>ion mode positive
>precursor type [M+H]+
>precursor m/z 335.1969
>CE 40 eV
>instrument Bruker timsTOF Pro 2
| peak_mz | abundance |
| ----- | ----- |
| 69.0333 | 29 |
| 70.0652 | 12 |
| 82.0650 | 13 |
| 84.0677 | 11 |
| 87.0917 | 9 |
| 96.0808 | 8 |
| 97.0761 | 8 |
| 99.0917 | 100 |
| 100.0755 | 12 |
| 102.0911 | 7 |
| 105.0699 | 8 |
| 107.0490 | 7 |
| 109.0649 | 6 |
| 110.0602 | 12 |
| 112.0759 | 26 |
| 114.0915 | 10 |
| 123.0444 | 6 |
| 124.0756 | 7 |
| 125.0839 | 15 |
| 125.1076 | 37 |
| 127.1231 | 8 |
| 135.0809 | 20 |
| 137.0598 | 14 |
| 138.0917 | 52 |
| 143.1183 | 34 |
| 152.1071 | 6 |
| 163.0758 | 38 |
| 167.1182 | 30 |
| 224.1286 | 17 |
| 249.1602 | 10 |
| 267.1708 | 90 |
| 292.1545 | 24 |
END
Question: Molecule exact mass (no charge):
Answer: 334.1893
Question: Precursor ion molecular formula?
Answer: C18H27N2O4+
Question: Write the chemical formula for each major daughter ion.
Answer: 267.1708 C14H23N2O3+, 167.1182 C9H15N2O+, 163.0758 C10H11O2+, 143.1183 C7H15N2O+, 138.0917 C8H12NO+, 125.1076 C7H13N2+, 99.0917 C5H11N2+, 69.0333 C4H5O+
Question: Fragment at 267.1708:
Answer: C14H23N2O3+
Question: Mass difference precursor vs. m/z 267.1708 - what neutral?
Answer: C4H4O
Question: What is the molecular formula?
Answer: C18H26N2O4
Question: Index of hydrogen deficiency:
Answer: 7
Question: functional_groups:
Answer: amide, alcohol, methoxy, tertiary amine, benzene ring, piperazine
Question: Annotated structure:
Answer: COc1ccc(OCC(O)CN2CCN(C(=O)C3CC3)CC2)cc1
Question: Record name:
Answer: 1-(4-cyclopropanecarbonylpiperazin-1-yl)-3-(4-methoxyphenoxy)propan-2-ol
